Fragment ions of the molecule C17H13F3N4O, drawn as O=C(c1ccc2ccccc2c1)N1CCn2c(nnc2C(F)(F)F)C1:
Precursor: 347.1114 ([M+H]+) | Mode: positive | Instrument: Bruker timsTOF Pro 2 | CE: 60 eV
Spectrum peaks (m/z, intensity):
* (77.039, 0.023) = C6H5+
* (127.055, 1.000) = C10H7+
* (155.050, 0.110) = C11H7O+
Ion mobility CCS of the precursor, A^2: 178.6
